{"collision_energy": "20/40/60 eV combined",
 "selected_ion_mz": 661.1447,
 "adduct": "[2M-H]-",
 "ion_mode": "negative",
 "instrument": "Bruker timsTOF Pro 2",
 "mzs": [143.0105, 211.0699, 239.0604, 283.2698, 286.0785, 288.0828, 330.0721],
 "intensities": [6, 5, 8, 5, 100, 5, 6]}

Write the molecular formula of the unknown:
C16H11F2N3O3
Best-matching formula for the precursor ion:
C32H21F4N6O6-
